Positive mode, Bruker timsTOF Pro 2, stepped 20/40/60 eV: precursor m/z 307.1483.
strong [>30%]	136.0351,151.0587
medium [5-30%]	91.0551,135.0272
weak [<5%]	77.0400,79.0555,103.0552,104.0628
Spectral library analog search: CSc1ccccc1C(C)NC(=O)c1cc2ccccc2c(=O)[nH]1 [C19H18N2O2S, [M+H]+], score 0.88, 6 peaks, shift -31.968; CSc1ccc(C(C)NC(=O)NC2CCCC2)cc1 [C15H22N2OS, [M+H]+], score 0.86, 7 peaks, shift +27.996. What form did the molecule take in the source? [M+H]+. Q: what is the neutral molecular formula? C16H22N2O2S. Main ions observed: 151.0587 C9H11S+, 136.0351 C8H8S+, 135.0272 C8H7S+. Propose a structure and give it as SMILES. c1(C(C)NC(=O)NC2C=CC(CO)C2)ccccc1SC.
